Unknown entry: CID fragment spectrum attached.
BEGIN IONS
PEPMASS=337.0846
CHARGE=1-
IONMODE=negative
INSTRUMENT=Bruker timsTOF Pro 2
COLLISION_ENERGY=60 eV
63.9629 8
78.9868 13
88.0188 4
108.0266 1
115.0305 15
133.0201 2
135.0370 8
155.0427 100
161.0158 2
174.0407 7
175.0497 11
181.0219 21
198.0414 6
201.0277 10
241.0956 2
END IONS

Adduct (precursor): [M-H]-. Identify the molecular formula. C13H17F3N2O3S. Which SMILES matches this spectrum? CC(C)CC(=O)Nc1cc(C(F)(F)F)ccc1NS(C)(=O)=O.
